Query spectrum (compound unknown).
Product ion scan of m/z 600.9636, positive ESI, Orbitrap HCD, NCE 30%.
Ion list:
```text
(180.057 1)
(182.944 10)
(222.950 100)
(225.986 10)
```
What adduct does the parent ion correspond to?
[M+H]+
Q: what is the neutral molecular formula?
C25H19Br2ClN4O2
2D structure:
O=C(c1cnn2cc(Br)ccc12)N1CCN(C(=O)c2ccc(Br)cc2)C(c2ccc(Cl)cc2)C1
Name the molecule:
eIF4A3-IN-2
